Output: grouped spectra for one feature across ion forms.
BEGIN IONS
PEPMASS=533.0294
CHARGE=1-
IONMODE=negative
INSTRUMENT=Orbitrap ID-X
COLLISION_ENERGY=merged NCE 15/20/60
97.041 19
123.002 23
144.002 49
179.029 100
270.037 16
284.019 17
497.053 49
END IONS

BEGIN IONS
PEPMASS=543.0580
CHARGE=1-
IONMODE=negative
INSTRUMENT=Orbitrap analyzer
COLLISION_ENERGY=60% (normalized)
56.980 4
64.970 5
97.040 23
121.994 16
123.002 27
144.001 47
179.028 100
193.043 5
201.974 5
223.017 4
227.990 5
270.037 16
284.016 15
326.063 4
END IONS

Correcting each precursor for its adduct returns 498.0600 from 533.0294 as [M+Cl]-; 498.0598 from 543.0580 as [M+HCOO]-.
Formula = C20H20ClFN4O4S2
Fragments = from the [M+Cl]- precursor, 497.053 C20H19ClFN4O4S2-, 179.029 C8H7N2OS-, 144.002 C6H4ClFN-, 123.002 C5H3N2S-, 97.041 C4H5N2O-
Smiles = CCc1nc(-c2csc(S(=O)(=O)N3CCCC(C(=O)Nc4ccc(F)c(Cl)c4)C3)c2)no1
